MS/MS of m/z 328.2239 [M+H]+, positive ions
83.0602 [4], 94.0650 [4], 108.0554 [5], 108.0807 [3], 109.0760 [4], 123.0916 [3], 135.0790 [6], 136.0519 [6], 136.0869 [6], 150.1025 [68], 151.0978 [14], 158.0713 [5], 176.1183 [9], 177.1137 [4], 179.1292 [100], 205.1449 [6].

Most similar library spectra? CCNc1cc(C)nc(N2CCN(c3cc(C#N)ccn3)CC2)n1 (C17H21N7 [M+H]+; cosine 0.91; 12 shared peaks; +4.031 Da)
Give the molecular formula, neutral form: C17H25N7
Report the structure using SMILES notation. CCNc1cc(C)nc(N2CCN(c3ncc(CC)cn3)CC2)n1
Instrument: Orbitrap ID-X
Collision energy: NCE 60%
